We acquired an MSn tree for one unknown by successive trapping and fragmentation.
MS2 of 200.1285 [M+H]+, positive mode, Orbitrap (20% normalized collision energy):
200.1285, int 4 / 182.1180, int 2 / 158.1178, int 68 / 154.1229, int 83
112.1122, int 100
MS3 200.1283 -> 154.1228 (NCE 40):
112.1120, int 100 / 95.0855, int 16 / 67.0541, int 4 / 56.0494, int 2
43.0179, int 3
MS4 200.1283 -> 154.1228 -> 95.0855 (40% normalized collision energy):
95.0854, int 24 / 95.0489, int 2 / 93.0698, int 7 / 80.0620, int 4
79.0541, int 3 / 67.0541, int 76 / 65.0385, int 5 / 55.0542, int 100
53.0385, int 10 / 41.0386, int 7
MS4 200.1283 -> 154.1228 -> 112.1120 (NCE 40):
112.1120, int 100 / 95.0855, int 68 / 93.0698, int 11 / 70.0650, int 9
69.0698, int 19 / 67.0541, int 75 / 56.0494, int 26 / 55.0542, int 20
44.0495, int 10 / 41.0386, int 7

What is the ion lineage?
C10H18NO3+ -(CH2O2)-> C9H16NO+ -(C2H5NO)-> C7H11+
C10H18NO3+ -(CH2O2)-> C9H16NO+ -(C2H2O)-> C7H14N+
- What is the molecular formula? C10H17NO3
- Molecular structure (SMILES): CC(=O)NC1(C(=O)O)CCCCCC1
